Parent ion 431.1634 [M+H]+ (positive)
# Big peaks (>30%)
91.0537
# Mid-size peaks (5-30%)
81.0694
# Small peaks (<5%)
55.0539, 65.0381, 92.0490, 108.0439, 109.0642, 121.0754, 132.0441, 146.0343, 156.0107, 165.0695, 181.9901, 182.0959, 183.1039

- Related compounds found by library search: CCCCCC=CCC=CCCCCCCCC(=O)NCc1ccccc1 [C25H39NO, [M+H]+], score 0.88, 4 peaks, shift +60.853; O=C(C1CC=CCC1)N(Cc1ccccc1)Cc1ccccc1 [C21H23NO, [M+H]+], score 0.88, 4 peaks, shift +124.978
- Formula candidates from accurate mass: C20H28F2N2O2S2 (+0.2 ppm), C22H26N2O5S (-0.3 ppm), C19H27FN2O6S (-2.9 ppm), C15H23F5N6OS (-3.0 ppm); 103 CHNOPSFCl formulas within 5 ppm
- what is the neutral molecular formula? C22H26N2O5S
- Formula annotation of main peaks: 181.9901 C7H4NO3S+; 91.0537 C7H7+; 81.0694 C6H9+
- Structure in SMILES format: CN(Cc1ccccc1)S(=O)(=O)c1ccc(NC(=O)C2CCCCC2C(=O)O)cc1
- Which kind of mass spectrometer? Orbitrap ID-X
- Energy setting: 60% (normalized)
